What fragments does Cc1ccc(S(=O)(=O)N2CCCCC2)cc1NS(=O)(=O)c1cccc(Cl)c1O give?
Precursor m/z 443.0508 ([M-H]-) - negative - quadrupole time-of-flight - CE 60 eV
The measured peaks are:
mz:
120.045, 125.988, 126.996, 141.983, 189.950, 190.958, 295.009
INTENSITY:
0.03, 0.49, 0.34, 1.00, 0.10, 0.09, 0.25
ion:
-, -, C6H4ClO-, -, C6H3ClO3S-, C6H4ClO3S-, -
CCS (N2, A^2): 191.4
